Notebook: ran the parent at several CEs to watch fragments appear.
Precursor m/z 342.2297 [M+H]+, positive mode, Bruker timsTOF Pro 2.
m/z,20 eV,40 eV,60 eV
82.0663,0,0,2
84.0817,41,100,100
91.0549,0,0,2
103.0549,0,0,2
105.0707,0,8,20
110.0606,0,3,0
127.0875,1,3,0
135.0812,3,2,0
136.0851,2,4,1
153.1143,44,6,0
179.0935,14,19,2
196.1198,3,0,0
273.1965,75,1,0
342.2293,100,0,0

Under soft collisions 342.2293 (C19H28N5O+) leads; under hard collisions 84.0817 (C5H10N+) leads.
1. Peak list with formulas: 273.1965 C17H25N2O+, 179.0935 C8H11N4O+, 153.1143 C7H13N4+, 84.0817 C5H10N+
2. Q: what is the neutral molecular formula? C19H27N5O
3. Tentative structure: Cc1ccc(C(C)(C)CNC(=O)N2CCCC(n3cncn3)C2)cc1
